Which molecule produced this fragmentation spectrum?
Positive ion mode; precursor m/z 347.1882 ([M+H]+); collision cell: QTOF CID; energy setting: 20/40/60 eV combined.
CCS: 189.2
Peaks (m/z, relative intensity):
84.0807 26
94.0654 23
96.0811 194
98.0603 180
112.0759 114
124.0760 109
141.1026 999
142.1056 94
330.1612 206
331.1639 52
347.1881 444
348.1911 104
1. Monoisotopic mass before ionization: 346.1805
2. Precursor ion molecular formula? C18H24FN4O2+
3. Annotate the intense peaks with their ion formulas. 330.1612 C18H21FN3O2+; 141.1026 C7H13N2O+; 112.0759 C6H10NO+; 98.0603 C5H8NO+; 96.0811 C6H10N+
4. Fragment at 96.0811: C6H10N+
5. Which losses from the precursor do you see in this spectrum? H3N (ammonia) to 330.1612
6. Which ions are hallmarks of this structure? 84.0807 = tetrahydropyridinium (piperidine type)
7. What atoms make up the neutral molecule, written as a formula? C18H23FN4O2
8. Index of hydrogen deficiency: 9
9. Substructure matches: amide; tertiary amine; nitrile; benzene ring; piperidine; aryl fluoride
10. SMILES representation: CCN(Cc1ccc(C#N)cc1F)C(=O)CN1CCC(C(N)=O)CC1
